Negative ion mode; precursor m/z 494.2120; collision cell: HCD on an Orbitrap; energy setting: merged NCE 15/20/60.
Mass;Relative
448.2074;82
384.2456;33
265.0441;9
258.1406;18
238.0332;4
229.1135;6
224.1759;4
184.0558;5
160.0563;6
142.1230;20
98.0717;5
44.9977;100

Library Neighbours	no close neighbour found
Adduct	[M+HCOO]-
Formula	C23H32FN3O3S
Precursor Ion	C24H33FN3O5S-
Fragments	258.1406 C15H17FN3-, 229.1135 C14H14FN2-, 224.1759 C12H22N3O-, 142.1230 C8H16NO-
Name	1-{4-[5-(4-FLUOROPHENYL)-4-METHYL-1,1-DIOXIDO-3-ISOTHIAZOLYL]-1,4-DIAZEPAN-1-YL}-2-PROPYL-1-PENTANONE
Smiles	CCCC(CCC)C(=O)N1CCCN(C2=NS(=O)(=O)C(c3ccc(F)cc3)=C2C)CC1
